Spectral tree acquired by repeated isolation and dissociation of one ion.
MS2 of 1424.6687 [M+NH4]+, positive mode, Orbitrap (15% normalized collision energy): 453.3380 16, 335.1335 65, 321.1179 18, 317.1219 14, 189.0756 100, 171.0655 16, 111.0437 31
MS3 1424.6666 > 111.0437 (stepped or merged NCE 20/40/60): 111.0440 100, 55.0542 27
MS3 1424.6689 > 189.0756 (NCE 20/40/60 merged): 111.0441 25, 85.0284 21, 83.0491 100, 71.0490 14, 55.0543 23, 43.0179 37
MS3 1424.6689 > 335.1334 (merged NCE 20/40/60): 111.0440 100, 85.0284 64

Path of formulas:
C66H106NO32+ -(C58H93NO27)-> C8H13O5+
1. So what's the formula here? C66H102O32
2. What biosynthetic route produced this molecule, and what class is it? Terpenoids > Triterpenoids > Oleanane triterpenoids
3. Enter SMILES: CC(=O)OC1C(C)OC(OC(=O)C23CCC(C)(C)CC2C2=CCC4C5(C)CCC(OC6OC(C(=O)O)C(O)C(O)C6OC6OC(CO)C(O)C(O)C6O)C(C)(C=O)C5CCC4(C)C2(C)CC3)C(OC2OC(C)C(OC3OCC(O)C(O)C3O)C(O)C2O)C1OC1OC(CO)C(O)C1O
